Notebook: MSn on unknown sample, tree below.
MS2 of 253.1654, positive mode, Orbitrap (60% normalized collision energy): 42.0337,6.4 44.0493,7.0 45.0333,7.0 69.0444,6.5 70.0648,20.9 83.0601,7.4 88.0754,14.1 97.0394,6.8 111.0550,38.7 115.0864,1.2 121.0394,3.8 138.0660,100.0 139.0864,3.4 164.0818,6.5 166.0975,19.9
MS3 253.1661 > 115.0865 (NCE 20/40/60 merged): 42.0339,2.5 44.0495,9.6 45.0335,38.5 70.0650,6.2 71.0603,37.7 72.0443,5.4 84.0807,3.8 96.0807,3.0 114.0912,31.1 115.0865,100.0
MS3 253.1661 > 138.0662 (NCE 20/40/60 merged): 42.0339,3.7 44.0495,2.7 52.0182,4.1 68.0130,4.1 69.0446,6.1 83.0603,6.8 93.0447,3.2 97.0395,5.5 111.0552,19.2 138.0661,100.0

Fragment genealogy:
C12H21N4O2+ -(C7H10N2O)-> C5H11N2O+
C12H21N4O2+ -(C6H13NO)-> C6H8N3O+
Which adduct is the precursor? [M+H]+. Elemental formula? C12H20N4O2. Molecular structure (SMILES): CCn1ccnc(N2CCN(CCO)CC2)c1=O.
